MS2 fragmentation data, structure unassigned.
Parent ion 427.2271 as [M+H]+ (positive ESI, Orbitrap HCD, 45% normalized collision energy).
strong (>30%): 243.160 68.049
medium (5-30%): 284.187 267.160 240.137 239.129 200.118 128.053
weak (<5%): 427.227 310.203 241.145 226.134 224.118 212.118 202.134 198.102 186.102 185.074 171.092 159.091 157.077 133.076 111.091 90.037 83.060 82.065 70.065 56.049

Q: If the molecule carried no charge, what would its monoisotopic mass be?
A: 426.2202
Q: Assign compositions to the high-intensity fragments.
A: 267.160 C16H19N4+; 243.160 C14H19N4+; 239.129 C14H15N4+; 200.118 C12H14N3+; 68.049 C4H6N+
Q: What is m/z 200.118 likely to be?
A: C12H14N3+
Q: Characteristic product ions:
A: 70.065 = pyrrolinium (proline/pyrrolidine immonium)
Q: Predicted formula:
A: C22H30N6OS
Q: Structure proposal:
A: c1(N2CCN(C3CNC(C(=O)N4CCSC4)C3)CC2)cc(C)nn1-c1ccccc1
Q: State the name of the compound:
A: Teneligliptin
